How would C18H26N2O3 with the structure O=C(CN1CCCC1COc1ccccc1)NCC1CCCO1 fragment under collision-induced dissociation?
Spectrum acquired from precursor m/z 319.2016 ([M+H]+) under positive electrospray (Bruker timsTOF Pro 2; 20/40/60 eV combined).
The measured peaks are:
77.039 [53]
79.054 [58]
82.065 [28]
84.081 [49]
96.081 [128]
97.089 [101]
107.050 [61]
190.124 [999]
319.202 [532]
